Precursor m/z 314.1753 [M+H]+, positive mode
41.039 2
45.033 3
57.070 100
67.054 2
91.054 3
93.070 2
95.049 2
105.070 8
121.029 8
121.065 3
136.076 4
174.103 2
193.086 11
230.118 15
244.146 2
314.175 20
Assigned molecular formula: C19H23NO3. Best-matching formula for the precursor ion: C19H24NO3+. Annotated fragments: 230.118 C14H16NO2+, 136.076 C8H10NO+, 121.065 C8H9O+, 121.029 C7H5O2+, 105.070 C8H9+, 91.054 C7H7+, 57.070 C4H9+, 45.033 C2H5O+. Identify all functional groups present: amide; benzene ring. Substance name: 2,2-dimethyl-N-[2-(2-phenoxyethoxy)phenyl]propanamide. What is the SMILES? CC(C)(C)C(=O)Nc1ccccc1OCCOc1ccccc1. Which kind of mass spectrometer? Orbitrap ID-X. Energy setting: NCE 20/30/60 merged.
